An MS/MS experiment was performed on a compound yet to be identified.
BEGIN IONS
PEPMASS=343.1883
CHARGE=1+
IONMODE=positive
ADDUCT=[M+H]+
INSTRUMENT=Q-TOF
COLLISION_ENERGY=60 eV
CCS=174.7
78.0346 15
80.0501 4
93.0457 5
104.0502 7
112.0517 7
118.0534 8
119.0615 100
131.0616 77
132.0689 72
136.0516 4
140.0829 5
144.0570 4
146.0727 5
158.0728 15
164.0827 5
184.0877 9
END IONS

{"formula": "C17H22N6O2", "smiles": "CCn1c(C2CC(OC)CN2Cc2cccc3nccn23)n[nH]c1=O"}
